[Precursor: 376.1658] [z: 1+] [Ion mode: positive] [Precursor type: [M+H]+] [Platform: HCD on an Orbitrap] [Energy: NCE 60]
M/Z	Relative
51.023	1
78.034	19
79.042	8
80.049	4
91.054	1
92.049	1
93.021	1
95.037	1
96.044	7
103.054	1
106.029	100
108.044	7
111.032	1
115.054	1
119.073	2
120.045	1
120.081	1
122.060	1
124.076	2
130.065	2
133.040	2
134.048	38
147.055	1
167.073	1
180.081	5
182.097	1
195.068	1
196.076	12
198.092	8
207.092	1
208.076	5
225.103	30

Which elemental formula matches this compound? C22H21N3O3
Structure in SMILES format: COc1ccc(NC(=O)C(Cc2ccccc2)NC(=O)c2cccnc2)cc1
